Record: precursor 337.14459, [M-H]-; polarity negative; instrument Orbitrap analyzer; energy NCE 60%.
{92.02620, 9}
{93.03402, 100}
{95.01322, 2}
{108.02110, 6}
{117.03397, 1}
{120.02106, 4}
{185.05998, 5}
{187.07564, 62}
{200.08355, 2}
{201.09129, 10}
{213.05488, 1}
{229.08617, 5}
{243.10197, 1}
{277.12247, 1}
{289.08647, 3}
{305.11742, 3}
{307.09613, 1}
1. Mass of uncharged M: 338.1518
2. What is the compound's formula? C21H22O4
3. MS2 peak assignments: 201.09129 C13H13O2-; 187.07564 C12H11O2-; 93.03402 C6H5O-
4. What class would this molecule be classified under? Linear 1,3-diarylpropanoids
5. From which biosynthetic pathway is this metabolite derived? Shikimates and Phenylpropanoids / Flavonoids / Chalcones
6. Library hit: Licochalcone E
7. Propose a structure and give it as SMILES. C=C(C)C(C)c1cc(C=CC(=O)c2ccc(O)cc2)c(OC)cc1O
8. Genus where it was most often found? Glycyrrhiza
